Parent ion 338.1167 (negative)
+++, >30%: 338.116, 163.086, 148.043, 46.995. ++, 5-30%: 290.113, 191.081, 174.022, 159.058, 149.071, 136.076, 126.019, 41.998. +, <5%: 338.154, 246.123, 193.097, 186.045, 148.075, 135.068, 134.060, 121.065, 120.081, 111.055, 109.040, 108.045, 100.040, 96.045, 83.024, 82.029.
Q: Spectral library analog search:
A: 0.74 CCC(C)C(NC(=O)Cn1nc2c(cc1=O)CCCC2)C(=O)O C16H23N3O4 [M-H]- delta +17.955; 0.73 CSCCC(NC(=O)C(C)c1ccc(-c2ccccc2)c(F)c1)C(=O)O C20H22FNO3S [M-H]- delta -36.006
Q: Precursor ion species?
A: [M-H]-
Q: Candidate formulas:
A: C9H22N7O3PS (-0.8 ppm), C10H19ClF5N5 (-2.8 ppm), C15H21N3O4S (-3.8 ppm); 29 CHNOPSFCl formulas within 5 ppm
Q: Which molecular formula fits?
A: C15H21N3O4S
Q: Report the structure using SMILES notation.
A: CSCCC(NC(=O)Cn1nc2c(cc1=O)CCCC2)C(=O)O
Q: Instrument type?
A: Orbitrap ID-X
Q: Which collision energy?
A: stepped or merged NCE 20/30/60
